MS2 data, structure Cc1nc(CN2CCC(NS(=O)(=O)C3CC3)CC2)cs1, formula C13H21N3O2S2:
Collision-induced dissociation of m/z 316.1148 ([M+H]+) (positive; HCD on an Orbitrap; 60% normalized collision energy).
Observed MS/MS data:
ion at 44.9795, 6 [CHS+]; ion at 70.9951, 59; ion at 82.0652, 4 [C5H8N+]; ion at 112.0219, 100 [C5H6NS+]; ion at 130.0325, 6 [C5H8NOS+]
